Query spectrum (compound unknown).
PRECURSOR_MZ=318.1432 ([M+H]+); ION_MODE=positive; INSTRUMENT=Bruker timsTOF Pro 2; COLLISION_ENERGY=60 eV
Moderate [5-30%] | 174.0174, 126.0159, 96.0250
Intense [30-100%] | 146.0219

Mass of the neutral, [M+H]+ basis: 318.1432 - 1.0073 = 317.1359 Da
Elemental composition C14H18F3N3O2 (+2.6 ppm, RDBE 6), picked from 38 formulas within 10 ppm.
Top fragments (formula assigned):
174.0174 C7H3F3NO+, loss of C7H16N2O
146.0219 C6H3F3N+, loss of C8H16N2O2
Structural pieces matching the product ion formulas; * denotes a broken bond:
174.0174 *C(=O)c1ccc(C(F)(F)F)nc1
146.0219 *c1ccc(C(F)(F)F)nc1
Answer: C14H18F3N3O2, FC(F)(F)c1ccc(C(=O)N2CCN(CC(C)O)CC2)cn1
